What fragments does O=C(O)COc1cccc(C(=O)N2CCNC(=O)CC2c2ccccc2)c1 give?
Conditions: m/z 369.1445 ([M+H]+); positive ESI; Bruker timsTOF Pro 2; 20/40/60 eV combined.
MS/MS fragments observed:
# Mass | abundance
77.039 | 12
103.054 | 62
109.029 | 3
131.050 | 100
151.040 | 4
173.108 | 14
174.092 | 7
179.035 | 22
221.093 | 23
222.077 | 17
239.103 | 9
369.144 | 12
